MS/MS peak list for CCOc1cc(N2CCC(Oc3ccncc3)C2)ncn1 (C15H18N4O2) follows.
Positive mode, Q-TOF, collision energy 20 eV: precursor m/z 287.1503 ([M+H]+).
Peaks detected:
big peaks (>30%): [287.1511 [C15H19N4O2+]; 192.1137 [C10H14N3O+]; 164.0820 [C8H10N3O+]]
mid-size peaks (5-30%): [96.0445 [C5H6NO+]; 259.1190 [C13H15N4O2+]]
